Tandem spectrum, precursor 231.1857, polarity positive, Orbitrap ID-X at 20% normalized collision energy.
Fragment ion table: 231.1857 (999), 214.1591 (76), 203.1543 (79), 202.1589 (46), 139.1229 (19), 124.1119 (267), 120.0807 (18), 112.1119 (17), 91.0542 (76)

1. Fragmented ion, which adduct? [M+H]+
2. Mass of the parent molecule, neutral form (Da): 230.1783
3. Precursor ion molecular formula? C15H23N2+
4. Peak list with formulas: 214.1591 C15H20N+; 203.1543 C13H19N2+; 202.1589 C14H20N+; 124.1119 C8H14N+; 91.0542 C7H7+
5. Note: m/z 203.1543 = C13H19N2+
6. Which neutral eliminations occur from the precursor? H3N (ammonia) to 214.1591; C2H4 (ethylene) to 203.1543
7. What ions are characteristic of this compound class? 91.0542 = benzyl/tropylium
8. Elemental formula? C15H22N2
9. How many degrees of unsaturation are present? 6
10. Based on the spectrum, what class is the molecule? Piperidines / Benzylpiperidines
11. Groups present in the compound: secondary amine; tertiary amine; benzene ring; piperidine; pyrrolidine
12. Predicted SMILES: c1ccc(CN2CCCCC23CCNC3)cc1
